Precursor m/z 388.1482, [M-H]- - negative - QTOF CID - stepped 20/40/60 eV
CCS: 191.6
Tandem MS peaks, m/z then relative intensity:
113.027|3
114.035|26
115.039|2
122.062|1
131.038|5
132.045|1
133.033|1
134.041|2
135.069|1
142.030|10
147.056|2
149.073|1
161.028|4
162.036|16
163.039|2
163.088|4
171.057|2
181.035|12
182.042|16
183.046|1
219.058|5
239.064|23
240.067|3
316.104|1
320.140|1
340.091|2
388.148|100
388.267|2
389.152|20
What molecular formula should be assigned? C20H21F2N3O3
Deduced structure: COc1c(C)cnc(CN(C)C(=O)c2cc3c(OC(F)F)cccc3[nH]2)c1C
